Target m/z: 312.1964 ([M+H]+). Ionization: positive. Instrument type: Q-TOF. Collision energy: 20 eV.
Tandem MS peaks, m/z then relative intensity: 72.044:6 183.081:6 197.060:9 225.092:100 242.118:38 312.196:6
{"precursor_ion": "C20H26NO2+", "fragments": "242.118 C15H16NO2+, 225.092 C15H13O2+, 72.044 C3H6NO+", "formula": "C20H25NO2", "smiles": "CCC(C)(C)NC(=O)CCOc1ccccc1-c1ccccc1"}
